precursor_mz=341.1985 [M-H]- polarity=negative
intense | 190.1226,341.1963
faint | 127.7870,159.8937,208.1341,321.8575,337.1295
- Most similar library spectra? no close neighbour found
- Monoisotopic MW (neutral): 342.2056
- Formula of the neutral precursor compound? C19H26N4O2
- Assign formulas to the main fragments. 190.1226 C12H16NO-
- Name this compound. 2-[(4-hydroxyphenyl)methyl]-N-[1-(propan-2-yl)-1H-pyrazol-4-yl]piperidine-1-carboxamide
- Structure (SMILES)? CC(C)n1cc(NC(=O)N2CCCCC2Cc2ccc(O)cc2)cn1
- Which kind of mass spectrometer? Bruker timsTOF Pro 2
- CE: stepped 20/40/60 eV
- CCS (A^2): 206.4
